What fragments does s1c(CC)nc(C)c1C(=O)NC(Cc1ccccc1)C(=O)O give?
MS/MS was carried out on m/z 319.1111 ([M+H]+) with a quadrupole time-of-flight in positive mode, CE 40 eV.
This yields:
- 0-5%: 73.0113 171.0588 [C7H11N2OS+] 181.0434 [C8H9N2OS+] 185.0509
- 5-30%: 70.9958 113.0299 [C5H7NS+] 120.0815 [C8H10N+] 126.0376 [C6H8NS+] 127.0454 [C6H9NS+]
- 30-100%: 128.0530 [C6H10NS+] 154.0326 [C7H8NOS+] 273.1064 [C15H17N2OS+]
